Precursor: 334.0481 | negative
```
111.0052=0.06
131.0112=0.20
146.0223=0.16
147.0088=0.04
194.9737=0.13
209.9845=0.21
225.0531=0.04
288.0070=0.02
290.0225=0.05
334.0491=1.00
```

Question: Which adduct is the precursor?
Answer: [M-H]-
Question: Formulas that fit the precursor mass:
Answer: C12H12F3N3O3S (+0.7 ppm), C10H14F5N3S2 (+1.3 ppm), C23H7F2N (+2.2 ppm), C15H11F2N3O2S (+4.1 ppm), C10H12ClF2N7S (+6.6 ppm); 95 CHNOPSFCl formulas within 10 ppm
Question: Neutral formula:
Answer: C12H12F3N3O3S
Question: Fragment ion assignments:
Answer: 209.9845 C6H3F3NO2S-; 194.9737 C6H2F3O2S-; 131.0112 C6H2F3-
Question: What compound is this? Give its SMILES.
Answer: Cc1cc(NS(=O)(=O)c2cc(F)c(F)c(F)c2)nn1CCO
Question: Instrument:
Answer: Bruker timsTOF Pro 2
Question: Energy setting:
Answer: stepped 20/40/60 eV
Question: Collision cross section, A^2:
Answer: 168.7
